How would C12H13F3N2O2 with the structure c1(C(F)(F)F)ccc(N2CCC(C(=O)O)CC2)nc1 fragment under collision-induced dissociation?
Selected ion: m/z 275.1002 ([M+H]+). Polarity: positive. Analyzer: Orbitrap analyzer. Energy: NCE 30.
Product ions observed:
{163.048, 2.6%}; {175.048, 100.0%}; {201.063, 5.2%}; {227.079, 3.6%}; {229.095, 98.5%}; {239.079, 3.7%}; {257.090, 87.3%}; {275.100, 81.3%}
